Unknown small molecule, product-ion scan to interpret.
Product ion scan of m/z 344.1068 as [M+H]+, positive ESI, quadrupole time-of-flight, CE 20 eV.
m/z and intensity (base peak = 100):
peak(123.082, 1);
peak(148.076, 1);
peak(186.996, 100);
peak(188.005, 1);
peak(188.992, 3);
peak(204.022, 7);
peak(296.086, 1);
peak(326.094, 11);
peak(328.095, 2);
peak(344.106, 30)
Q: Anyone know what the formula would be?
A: C16H19ClFNO4
Q: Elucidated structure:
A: C1CC2(CCO1)C(O)CC2NC(=O)c1c(F)cc(OC)cc1Cl
